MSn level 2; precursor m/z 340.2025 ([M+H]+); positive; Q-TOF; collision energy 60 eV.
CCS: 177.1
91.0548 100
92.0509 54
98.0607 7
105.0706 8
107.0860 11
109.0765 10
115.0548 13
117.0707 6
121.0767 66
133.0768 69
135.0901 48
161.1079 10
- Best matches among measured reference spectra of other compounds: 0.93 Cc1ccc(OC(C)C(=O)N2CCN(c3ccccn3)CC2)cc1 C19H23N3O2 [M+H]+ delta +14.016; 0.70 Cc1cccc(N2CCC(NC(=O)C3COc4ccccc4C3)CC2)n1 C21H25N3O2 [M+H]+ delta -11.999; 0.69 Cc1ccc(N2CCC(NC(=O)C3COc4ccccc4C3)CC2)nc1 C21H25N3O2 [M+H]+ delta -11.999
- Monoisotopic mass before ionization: 339.1947
- Which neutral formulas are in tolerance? C11H27FN7O2P (+1.3 ppm), C20H25N3O2 (+1.6 ppm), C13H30N3O5P (+8.6 ppm), C15H23F2N7 (-9.1 ppm), C17H26F5N (-9.8 ppm); 29 CHNOPSFCl formulas within 10 ppm
- Formula: C20H25N3O2
- Sum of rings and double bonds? 10
- functional_groups: amide, benzene ring, pyridine, piperazine
- Annotation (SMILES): Cc1cccc(OC(C)C(=O)N2CCN(c3cccc(C)n3)CC2)c1
- Identify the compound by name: 2-(3-methylphenoxy)-1-[4-(6-methylpyridin-2-yl)piperazin-1-yl]propan-1-one
